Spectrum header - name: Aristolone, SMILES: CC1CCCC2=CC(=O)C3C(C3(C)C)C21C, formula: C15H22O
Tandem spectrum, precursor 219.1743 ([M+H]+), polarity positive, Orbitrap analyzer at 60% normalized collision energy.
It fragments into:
dominant	121.065 [C8H9O+]
intermediate	55.054 [C4H7+]; 91.054 [C7H7+]; 93.070 [C7H9+]; 95.049 [C6H7O+]; 105.070 [C8H9+]; 107.049 [C7H7O+]; 119.085 [C9H11+]; 129.070 [C10H9+]; 131.086 [C10H11+]; 144.093 [C11H12+]; 163.112 [C11H15O+]
